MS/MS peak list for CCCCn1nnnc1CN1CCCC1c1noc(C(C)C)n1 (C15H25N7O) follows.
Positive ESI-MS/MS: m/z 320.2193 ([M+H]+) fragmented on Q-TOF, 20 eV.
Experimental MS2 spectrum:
          MZ       Height   annotation
    111.0921         0.14     C6H11N2+
    194.1294         1.00   C10H16N3O+
    208.1560         0.17    C10H18N5+
